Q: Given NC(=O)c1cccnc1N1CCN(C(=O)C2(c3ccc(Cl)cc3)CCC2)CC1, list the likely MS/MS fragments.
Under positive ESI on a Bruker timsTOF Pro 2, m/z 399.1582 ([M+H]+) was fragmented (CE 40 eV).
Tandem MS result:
strong (>30%): 137.016 165.048
medium (5-30%): 125.016 129.071 130.079 172.088 190.098
Ion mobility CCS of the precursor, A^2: 192.2
